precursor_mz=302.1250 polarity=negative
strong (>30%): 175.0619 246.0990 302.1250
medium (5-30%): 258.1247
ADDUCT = [M-H]-
FORMULA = C14H17N5O3
PRECURSOR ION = C14H16N5O3-
SMILES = CCC(=O)NC(C)C(=O)Nc1cccc(-c2n[nH]c(=O)[nH]2)c1
NAME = N-[3-(5-oxo-4,5-dihydro-1H-1,2,4-triazol-3-yl)phenyl]-2-propanamidopropanamide
INSTRUMENT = Orbitrap ID-X
COLLISION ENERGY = 20% (normalized)
